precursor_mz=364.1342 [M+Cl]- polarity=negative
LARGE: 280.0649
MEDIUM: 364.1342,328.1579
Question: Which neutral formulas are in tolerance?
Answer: C17H20FN5O (-1.2 ppm), C13H29Cl2N3O2 (+3.4 ppm), C14H26F3NO2S (+3.5 ppm); 18 CHNOPSFCl formulas within 5 ppm
Question: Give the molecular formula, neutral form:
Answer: C17H20FN5O
Question: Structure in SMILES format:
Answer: O=C(NCC1(Cc2ccc(F)cc2)CC1)N1CCn2ncnc2C1
Question: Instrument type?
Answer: Orbitrap ID-X
Question: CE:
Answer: NCE 20%
